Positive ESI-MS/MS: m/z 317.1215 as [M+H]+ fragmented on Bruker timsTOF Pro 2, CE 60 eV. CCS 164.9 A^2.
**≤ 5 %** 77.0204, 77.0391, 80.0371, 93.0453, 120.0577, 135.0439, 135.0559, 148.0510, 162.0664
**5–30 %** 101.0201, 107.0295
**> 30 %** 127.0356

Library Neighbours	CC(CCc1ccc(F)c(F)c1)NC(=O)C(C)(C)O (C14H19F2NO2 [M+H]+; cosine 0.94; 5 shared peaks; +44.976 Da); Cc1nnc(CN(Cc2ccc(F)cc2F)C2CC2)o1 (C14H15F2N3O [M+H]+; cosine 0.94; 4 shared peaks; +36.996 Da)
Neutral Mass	316.1136
Formula	C16H14F2N4O
Smiles	Cc1noc2ncnc(N(Cc3c(F)cccc3F)C3CC3)c12
Name	N-cyclopropyl-N-[(2,6-difluorophenyl)methyl]-3-methyl-[1,2]oxazolo[5,4-d]pyrimidin-4-amine
